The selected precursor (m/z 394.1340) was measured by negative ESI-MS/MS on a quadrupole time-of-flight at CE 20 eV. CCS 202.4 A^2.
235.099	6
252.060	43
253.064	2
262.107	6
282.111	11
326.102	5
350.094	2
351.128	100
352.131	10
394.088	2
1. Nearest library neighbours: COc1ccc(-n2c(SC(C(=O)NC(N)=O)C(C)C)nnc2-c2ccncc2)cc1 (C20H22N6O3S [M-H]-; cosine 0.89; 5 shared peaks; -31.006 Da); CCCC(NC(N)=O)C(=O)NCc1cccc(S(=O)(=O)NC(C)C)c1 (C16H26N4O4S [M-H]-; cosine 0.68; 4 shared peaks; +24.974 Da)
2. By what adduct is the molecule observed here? [M-H]-
3. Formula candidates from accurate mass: C20H21N5O2S (-0.8 ppm), C21H27Cl2NO2 (-1.5 ppm), C11H20F2N9O3P (+4.5 ppm), C14H23F2N5O4S (-6.6 ppm), C12H26ClN9S2 (-7.2 ppm); 129 CHNOPSFCl formulas within 10 ppm
4. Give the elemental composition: C20H21N5O2S
5. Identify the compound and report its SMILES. CC(C)C(Sc1nnc(-c2ccccc2)n1-c1ccccc1)C(=O)NC(N)=O
